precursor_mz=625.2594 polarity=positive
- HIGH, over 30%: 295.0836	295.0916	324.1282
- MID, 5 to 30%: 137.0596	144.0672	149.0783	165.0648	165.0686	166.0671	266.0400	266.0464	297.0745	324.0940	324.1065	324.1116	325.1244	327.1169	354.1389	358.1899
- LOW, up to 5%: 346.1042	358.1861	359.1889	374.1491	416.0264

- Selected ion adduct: [2M+Na]+
- What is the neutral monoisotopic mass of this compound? 301.1348
- Candidate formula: C14H23NO4S
- Peak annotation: 266.0464 C10H13NNaO4S+; 137.0596 C8H9O2+
- Output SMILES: CCOc1ccc(OCC)c(S(=O)(=O)NCC(C)C)c1
- Instrument: Bruker timsTOF Pro 2
- Collision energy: 60 eV
- Collision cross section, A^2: 253.7
